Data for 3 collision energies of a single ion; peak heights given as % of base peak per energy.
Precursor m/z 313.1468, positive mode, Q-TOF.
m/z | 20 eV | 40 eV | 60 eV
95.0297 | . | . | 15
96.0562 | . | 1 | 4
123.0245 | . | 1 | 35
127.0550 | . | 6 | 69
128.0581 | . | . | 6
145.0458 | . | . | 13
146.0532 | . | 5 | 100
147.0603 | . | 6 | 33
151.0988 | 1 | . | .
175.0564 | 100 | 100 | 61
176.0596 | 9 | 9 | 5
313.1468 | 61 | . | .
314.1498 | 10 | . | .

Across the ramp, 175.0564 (C11H8FO+) is the base peak at the low end and 146.0532 (C10H7F+) at the high end.
ADDUCT	[M+H]+
FRAGMENTS	175.0564 C11H8FO+; 146.0532 C10H7F+; 145.0458 C10H6F+; 95.0297 C6H4F+
FORMULA	C17H17FN4O
SMILES	Fc1ccc(-c2ccc(CNC3CCc4ncnn4C3)o2)cc1
